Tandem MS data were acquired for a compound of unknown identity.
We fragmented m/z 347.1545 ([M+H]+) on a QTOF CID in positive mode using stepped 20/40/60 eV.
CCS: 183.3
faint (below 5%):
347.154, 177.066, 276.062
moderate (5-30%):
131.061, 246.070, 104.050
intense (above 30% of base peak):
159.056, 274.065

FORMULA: C17H22N4O2S
GROUPS: amide; thioether; pyridine; imidazole
SMILES: CCC(C)NC(=O)C1CSCN1C(=O)c1cn2c(C)cccc2n1
